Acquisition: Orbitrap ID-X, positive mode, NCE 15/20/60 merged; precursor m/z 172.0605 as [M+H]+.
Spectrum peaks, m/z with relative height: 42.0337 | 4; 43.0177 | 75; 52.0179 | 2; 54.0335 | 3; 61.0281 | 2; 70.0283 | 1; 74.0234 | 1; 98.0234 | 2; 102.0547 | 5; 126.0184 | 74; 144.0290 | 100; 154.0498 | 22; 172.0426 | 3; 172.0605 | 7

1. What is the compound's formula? C7H9NO4
2. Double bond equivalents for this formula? 4
3. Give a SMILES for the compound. CCOc1oc(C)nc1C(=O)O
4. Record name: 5-Ethoxy-2-methyloxazole-4-carboxylic acid
